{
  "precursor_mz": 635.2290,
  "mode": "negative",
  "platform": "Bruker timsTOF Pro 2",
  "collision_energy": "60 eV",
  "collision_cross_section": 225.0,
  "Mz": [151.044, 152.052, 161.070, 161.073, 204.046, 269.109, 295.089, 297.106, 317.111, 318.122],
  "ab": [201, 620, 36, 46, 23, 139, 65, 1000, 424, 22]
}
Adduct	[2M-H]-
Formula	C17H16F2N2O2
Fragments	161.073 C9H9N2O-, 152.052 C8H7FNO-
Smiles	O=C(NCCc1c(F)cc(O)cc1F)C1CC1c1cccnc1
